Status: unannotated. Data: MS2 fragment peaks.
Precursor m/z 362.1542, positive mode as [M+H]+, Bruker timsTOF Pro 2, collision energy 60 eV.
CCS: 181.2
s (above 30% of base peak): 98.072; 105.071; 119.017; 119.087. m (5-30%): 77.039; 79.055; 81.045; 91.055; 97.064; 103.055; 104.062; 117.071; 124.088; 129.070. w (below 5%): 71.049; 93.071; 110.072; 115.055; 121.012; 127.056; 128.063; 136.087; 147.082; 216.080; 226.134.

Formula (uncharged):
C18H23N3O3S
Compound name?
N-[1-(1,1-dioxo-1lambda6-thiolan-3-yl)-3-methyl-1H-pyrazol-5-yl]-3-(3-methylphenyl)propanamide
Give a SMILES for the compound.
n1c(C)cc(NC(=O)CCc2cccc(C)c2)n1C1CCS(=O)(=O)C1
